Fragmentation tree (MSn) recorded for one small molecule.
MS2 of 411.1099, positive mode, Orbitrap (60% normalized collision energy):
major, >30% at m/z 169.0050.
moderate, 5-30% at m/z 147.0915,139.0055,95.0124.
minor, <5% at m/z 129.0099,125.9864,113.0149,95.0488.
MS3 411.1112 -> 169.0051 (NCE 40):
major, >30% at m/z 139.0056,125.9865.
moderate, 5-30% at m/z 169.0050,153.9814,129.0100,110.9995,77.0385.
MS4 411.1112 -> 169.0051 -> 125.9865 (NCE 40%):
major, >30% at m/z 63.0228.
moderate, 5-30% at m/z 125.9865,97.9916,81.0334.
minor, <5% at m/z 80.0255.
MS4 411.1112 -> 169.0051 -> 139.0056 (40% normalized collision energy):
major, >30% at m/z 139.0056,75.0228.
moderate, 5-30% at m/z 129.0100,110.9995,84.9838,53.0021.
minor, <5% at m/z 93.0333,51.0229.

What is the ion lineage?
C22H20ClN2O4+ -(C14H14N2O2)-> C8H6ClO2+ -(C2H3O)-> C6H3ClO+
{"adduct": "[M+H]+", "formula": "C22H19ClN2O4", "smiles": "COc1ccc(Cl)cc1C(=O)Nc1ccc2c(c1)CCCN2C(=O)c1ccco1"}
